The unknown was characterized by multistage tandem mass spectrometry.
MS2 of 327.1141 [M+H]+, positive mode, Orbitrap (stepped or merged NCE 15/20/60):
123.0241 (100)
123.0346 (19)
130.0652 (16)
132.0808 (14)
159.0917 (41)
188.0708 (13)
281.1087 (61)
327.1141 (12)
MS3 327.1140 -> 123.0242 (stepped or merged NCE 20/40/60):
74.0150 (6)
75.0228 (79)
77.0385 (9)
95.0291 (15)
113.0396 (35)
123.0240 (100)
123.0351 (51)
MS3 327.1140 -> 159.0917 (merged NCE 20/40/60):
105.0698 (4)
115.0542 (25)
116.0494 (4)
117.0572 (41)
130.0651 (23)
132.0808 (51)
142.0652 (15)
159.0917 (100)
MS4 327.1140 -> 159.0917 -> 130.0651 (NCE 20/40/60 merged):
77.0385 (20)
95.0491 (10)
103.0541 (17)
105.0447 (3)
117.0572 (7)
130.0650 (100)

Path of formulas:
C18H16FN2O3+ -(C11H12N2O2)-> C7H4FO+
C18H16FN2O3+ -(C8H5FO3)-> C10H11N2+ -(CH3N)-> C9H8N+
formula	C18H15FN2O3
class	Benzoic acids and derivatives
smiles	[nH]1cc(CC(NC(=O)c2ccc(F)cc2)C(=O)O)c2ccccc12
name	2-[(4-fluorobenzoyl)amino]-3-(1H-indol-3-yl)propanoic acid
